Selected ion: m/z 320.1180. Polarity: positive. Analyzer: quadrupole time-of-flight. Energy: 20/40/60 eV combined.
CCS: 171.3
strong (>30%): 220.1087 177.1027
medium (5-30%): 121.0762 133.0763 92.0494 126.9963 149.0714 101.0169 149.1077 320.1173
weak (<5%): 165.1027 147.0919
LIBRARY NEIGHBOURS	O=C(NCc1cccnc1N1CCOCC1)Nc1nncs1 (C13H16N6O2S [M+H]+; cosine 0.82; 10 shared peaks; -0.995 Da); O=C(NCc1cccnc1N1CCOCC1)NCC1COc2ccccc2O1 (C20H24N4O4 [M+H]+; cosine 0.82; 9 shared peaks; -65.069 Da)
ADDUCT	[M+H]+
FORMULA	C14H17N5O2S
FRAGMENTS	220.1087 C11H14N3O2+; 177.1027 C10H13N2O+; 149.0714 C8H9N2O+; 133.0763 C8H9N2+; 126.9963 C4H3N2OS+; 121.0762 C7H9N2+; 101.0169 C3H5N2S+; 92.0494 C6H6N+
SMILES	O=C(NCc1cccnc1N1CCOCC1)Nc1nccs1
